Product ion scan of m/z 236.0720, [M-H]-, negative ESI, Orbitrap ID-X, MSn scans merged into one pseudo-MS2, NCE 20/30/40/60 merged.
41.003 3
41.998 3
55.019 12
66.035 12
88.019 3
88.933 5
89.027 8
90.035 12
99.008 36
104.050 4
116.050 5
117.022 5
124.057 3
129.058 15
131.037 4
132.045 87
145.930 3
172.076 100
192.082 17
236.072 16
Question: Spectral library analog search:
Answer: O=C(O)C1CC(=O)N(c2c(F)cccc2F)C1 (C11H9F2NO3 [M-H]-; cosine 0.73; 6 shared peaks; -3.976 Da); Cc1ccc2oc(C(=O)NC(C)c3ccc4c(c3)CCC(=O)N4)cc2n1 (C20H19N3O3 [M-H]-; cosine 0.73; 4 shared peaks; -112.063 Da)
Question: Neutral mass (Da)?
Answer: 237.0801
Question: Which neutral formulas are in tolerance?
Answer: C7H12F5NO2 (+1.9 ppm), C10H14F3NS (-2.7 ppm), C9H17Cl2N3 (-2.9 ppm), C12H12FNO3 (-3.6 ppm); 10 CHNOPSFCl formulas within 5 ppm
Question: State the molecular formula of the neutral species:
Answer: C12H12FNO3
Question: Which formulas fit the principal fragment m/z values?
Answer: 192.082 C11H11FNO-; 172.076 C11H10NO-; 132.045 C8H6NO-; 129.058 C9H7N-; 99.008 C4H3O3-; 90.035 C6H4N-; 66.035 C4H4N-; 55.019 C3H3O-
Question: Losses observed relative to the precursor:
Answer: CO2 (carbon dioxide) to 192.082
Question: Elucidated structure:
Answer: Cc1ccc(N2CC(C(=O)O)CC2=O)c(F)c1
